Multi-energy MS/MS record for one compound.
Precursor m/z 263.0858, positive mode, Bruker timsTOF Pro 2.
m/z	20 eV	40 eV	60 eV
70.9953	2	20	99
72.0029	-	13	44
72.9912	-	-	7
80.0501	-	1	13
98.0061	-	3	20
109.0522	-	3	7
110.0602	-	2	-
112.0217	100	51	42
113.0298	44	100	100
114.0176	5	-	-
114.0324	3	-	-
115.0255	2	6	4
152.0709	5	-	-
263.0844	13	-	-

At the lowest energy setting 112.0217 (C5H6NS+) is the base peak; at the highest, 113.0298 (C5H7NS+) is.
What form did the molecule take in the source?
[M+H]+
Molecular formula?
C13H14N2O2S
Best-matching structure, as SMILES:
s1c(COc2ccc(NC(C)=O)cc2)cnc1C
Known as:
N-{4-[(2-methyl-1,3-thiazol-5-yl)methoxy]phenyl}acetamide
